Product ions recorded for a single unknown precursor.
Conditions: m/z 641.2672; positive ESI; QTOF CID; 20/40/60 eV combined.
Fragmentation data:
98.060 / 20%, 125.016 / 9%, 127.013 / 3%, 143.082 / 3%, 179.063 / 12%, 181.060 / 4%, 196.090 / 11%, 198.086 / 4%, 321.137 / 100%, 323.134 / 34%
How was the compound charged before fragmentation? [2M+H]+
Identify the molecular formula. C17H21ClN2O2
Canonical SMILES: O=C1CCCC(C(=O)NCC2(c3ccc(Cl)cc3)CCC2)N1
